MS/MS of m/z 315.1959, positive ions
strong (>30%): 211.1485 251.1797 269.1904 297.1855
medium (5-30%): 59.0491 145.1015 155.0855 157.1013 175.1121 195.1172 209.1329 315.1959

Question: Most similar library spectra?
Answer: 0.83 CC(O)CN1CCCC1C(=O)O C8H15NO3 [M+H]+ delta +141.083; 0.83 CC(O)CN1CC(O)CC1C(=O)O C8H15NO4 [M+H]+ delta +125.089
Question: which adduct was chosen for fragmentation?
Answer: [M+H-H2O]+
Question: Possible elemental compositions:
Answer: C20H28O4 (+1.3 ppm), C17H29FO5 (-2.1 ppm), C8H23F3N10O (-5.0 ppm); 12 CHNOPSFCl formulas within 5 ppm
Question: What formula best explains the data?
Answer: C20H28O4
Question: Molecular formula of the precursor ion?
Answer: C20H27O3+
Question: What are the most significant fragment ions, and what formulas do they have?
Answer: 297.1855 C20H25O2+, 269.1904 C19H25O+, 251.1797 C19H23+
Question: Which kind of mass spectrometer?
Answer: Orbitrap ID-X
Question: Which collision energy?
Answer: NCE 30
